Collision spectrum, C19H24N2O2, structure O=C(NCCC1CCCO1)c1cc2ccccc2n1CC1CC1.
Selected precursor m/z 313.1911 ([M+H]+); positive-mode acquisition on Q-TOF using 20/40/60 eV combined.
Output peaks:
5-30%: m/z 155.0736 [C11H9N+] / 154.0660 [C11H8N+] / 97.0658 [C6H9O+] / 259.1446 [C15H19N2O2+] / 128.0585
above 30% of base peak: m/z 198.0923 [C13H12NO+] / 170.0975 [C12H12N+] / 156.0817 [C11H10N+] / 130.0663 [C9H8N+] / 172.1129 [C12H14N+] / 313.1920 [C19H25N2O2+] / 144.0454 [C9H6NO+]
CCS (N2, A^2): 175.9
